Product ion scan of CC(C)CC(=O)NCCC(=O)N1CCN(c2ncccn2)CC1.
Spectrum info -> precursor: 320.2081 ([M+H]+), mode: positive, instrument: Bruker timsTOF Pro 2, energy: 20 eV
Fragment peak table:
85.0652,36 <C5H9O+>
114.0921,35 <C6H12NO+>
122.0717,47 <C6H8N3+>
156.1027,398 <C8H14NO2+>
165.1143,999 <C8H13N4+>
219.1246,272 <C11H15N4O+>
236.1512,320 <C11H18N5O+>
320.2087,257 <C16H26N5O2+>
Ion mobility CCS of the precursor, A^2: 181.7
